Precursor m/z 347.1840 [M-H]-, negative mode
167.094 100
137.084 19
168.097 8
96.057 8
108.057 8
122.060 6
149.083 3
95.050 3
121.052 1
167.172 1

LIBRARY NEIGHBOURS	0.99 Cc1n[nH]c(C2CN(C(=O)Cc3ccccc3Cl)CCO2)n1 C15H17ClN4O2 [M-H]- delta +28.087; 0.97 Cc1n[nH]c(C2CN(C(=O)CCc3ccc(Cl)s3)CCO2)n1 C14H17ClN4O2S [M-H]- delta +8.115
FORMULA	C16H24N6O3
PRECURSOR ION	C16H23N6O3-
GROUPS	amide; morpholine
SMILES	Cc1n[nH]c(C2CN(C(=O)CCCc3nc(C(C)C)no3)CCO2)n1
INSTRUMENT	Bruker timsTOF Pro 2
COLLISION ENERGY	40 eV
CCS	188.8
